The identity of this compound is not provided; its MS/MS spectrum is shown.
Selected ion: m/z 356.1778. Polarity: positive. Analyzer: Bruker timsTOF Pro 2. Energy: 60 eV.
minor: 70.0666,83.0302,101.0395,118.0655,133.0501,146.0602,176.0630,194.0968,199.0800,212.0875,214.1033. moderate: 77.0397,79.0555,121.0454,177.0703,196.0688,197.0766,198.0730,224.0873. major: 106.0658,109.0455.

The [M+H]+ assignment implies a neutral mass of 356.1778 - 1.0073 = 355.1705 Da.
46 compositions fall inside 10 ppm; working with C20H22FN3O2 (+2.6 ppm; RDBE 11).
Fragment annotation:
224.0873 C15H11FN+, loss of C5H12N2O2
214.1033 C14H13FN+, loss of C6H10N2O2
199.0800 C13H10FN+, loss of C7H13N2O2
198.0730 C13H9FN+, loss of C7H14N2O2
146.0602 C9H8NO+, loss of C11H15FN2O
121.0454 C8H6F+, loss of C12H17N3O2
109.0455 C7H6F+, loss of C13H17N3O2; fluorobenzyl
Observed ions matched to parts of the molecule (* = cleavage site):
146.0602 *CC(=O)Nc1ccccc1C*
109.0455 *Cc1cccc(F)c1
The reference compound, NC(=O)C1CCCN1Cc1ccccc1NC(=O)Cc1cccc(F)c1, has the formula C20H22FN3O2.
